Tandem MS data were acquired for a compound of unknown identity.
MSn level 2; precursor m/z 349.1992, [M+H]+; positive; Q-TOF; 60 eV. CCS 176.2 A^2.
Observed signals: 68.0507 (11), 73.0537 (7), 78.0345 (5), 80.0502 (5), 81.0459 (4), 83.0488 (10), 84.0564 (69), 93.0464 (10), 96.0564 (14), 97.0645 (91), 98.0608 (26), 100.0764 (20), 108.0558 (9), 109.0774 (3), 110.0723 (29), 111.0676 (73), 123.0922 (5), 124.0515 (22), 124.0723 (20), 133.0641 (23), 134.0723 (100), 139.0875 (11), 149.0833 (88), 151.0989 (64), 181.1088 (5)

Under [M+H]+, neutral M equals 349.1992 - 1.0073 = 348.1919 Da.
Elemental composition C16H24N6O3 (+2.7 ppm, RDBE 8), picked from 37 formulas within 10 ppm.
Fragments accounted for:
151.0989 C7H11N4+, loss of C9H14N2O3
149.0833 C7H9N4+, loss of C9H16N2O3
134.0723 C7H8N3+, loss of C9H17N3O3
111.0676 C4H7N4+, loss of C12H18N2O3
84.0564 C3H6N3+, loss of C13H19N3O3
Pieces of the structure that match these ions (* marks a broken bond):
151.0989 *C1CC(c2nc(C)n[nH]2)N(*)C1
149.0833 *C1CC(c2nc(C)n[nH]2)N(*)C1
84.0564 *c1nc(C)n[nH]1
Correct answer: c1(C2CC(OC)CN2C(=O)COc2c(C)nn(C)c2C)nc(C)n[nH]1 with formula C16H24N6O3
